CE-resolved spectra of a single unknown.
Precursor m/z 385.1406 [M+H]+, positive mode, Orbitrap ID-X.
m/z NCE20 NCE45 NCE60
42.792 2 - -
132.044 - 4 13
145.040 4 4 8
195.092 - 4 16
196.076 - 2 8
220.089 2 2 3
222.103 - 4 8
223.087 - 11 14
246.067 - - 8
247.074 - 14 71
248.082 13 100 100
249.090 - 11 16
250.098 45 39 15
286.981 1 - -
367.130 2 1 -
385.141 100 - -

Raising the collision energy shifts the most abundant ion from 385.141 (C21H17N6O2+) to 248.082 (C15H10N3O+).
Question: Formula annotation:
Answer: C21H16N6O2
Question: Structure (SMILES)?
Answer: c1(NC(=O)c2ccc3cncn3c2)cccc(Cn2nc3ccccn3c2=O)c1
